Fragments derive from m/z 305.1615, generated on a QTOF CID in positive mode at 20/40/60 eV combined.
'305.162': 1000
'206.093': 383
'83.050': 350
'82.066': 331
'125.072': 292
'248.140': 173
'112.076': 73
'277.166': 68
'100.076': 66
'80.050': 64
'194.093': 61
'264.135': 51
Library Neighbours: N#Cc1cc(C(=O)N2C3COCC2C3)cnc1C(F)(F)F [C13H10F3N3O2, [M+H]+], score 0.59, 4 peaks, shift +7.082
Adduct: [M+H]+
Formula: C15H20N4O3
Precursor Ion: C15H21N4O3+
Smiles: Cc1nonc1CC(=O)NC1C2CN(C(=O)C3(C)CC3)CC21
